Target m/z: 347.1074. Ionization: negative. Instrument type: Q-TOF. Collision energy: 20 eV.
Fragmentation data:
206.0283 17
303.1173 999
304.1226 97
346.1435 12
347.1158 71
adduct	[M-H]-
neutral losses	CO2 (carbon dioxide) to 303.1173
formula	C17H20N2O4S
rdbe	9
groups	carboxylic acid, sulfonamide, benzene ring, pyridine, pyrrolidine
smiles	c1ccc2c(S(=O)(=O)N3CCC(C(=O)O)C3CC)c(C)ccc2n1
